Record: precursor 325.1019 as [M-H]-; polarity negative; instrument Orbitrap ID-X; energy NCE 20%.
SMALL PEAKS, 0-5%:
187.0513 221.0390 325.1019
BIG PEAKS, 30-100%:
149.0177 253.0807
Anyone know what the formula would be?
C18H18N2O2S
Which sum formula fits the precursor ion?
C18H17N2O2S-
Which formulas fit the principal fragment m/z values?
253.0807 C15H13N2S-, 221.0390 C10H9N2O2S-, 149.0177 C7H5N2S-
Structural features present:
carboxylic acid; thioether; benzene ring; imidazole
Candidate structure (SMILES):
O=C(O)CCn1c(SCCc2ccccc2)nc2ccccc21
